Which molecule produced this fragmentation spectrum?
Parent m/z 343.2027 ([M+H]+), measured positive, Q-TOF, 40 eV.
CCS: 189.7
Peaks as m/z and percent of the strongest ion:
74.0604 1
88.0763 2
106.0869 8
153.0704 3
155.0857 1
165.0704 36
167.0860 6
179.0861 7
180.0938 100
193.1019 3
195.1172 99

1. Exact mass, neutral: 342.1943
2. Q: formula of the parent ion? C20H27N2O3+
3. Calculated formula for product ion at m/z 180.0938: C14H12+
4. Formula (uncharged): C20H26N2O3
5. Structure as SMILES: COCC(O)CNC(=O)NC(c1cccc(C)c1)c1cccc(C)c1
